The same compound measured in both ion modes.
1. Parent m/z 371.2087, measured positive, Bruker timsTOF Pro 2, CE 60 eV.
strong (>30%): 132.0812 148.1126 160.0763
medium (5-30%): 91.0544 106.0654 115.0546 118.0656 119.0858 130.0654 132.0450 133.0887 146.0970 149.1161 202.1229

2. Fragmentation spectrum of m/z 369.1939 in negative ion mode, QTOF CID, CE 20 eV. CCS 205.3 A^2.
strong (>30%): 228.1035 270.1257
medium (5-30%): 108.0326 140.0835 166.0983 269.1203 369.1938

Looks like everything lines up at 370.2014 from 371.2087 as [M+H]+, 370.2012 from 369.1939 as [M-H]- neutral.
Write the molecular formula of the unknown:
C20H26N4O3
Which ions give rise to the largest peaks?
from the [M+H]+ precursor, 160.0763 C10H10NO+; 148.1126 C10H14N+; 133.0887 C9H11N+; 132.0812 C9H10N+; 106.0654 C7H8N+
Predicted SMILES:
CC(=O)NC(C)(C)c1noc(C2CC(=O)N(c3cccc(C(C)C)c3)C2)n1
What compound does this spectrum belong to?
N-[2-(5-{5-oxo-1-[3-(propan-2-yl)phenyl]pyrrolidin-3-yl}-1,2,4-oxadiazol-3-yl)propan-2-yl]acetamide
